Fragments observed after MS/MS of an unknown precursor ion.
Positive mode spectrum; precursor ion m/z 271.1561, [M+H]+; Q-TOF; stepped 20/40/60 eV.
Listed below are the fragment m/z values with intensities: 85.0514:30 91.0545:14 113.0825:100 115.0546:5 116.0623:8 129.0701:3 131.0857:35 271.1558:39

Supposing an [M+H]+ ion, M works out to 271.1561 - 1.0073 = 270.1488 Da.
Formula: C15H18N4O, +2.8 ppm, RDBE 9 (one of 16 candidates at 10 ppm).
Subformula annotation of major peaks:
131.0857 C10H11+, loss of C5H8N4O
129.0701 C10H9+, loss of C5H10N4O
116.0623 C9H8+, loss of C6H11N4O
115.0546 C9H7+, loss of C6H12N4O
113.0825 C4H9N4+, loss of C11H10O
91.0545 C7H7+, loss of C8H12N4O; benzyl/tropylium
85.0514 C2H5N4+, loss of C13H14O
The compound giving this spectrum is 2-(2,3-dihydro-1H-inden-5-yl)-N-(4-ethyl-4H-1,2,4-triazol-3-yl)acetamide, C15H18N4O, SMILES CCn1cnnc1NC(=O)Cc1ccc2c(c1)CCC2.
